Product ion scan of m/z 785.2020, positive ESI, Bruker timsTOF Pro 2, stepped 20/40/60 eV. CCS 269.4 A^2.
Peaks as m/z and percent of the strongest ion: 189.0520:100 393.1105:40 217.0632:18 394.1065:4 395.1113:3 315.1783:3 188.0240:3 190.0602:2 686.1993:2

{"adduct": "[2M+H]+", "neutral_mass": "392.0984", "formula": "C19H15F3N2O4", "fragments": "189.0520 C9H8F3O+", "smiles": "CN1C(=O)c2ccc(C(=O)NCc3ccc(OCC(F)(F)F)cc3)cc2C1=O", "name": "2-methyl-1,3-dioxo-N-{[4-(2,2,2-trifluoroethoxy)phenyl]methyl}-2,3-dihydro-1H-isoindole-5-carboxamide"}
